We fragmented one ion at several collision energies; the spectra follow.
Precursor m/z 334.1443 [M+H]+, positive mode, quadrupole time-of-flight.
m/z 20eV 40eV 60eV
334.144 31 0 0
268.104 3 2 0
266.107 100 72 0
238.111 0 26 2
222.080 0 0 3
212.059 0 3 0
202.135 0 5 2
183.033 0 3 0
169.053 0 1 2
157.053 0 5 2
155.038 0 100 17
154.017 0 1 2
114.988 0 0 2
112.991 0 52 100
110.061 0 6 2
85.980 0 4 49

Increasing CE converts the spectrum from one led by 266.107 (C13H17ClN3O+) to one led by 112.991 (C4H2ClN2+).
For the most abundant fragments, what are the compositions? 266.107 C13H17ClN3O+, 238.111 C12H17ClN3+, 155.038 C7H8ClN2+, 112.991 C4H2ClN2+
Which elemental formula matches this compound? C16H20ClN5O
Enter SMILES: N1(C(=O)c2nc(C(C)C)ncc2Cl)CCCC1Cn1cccn1
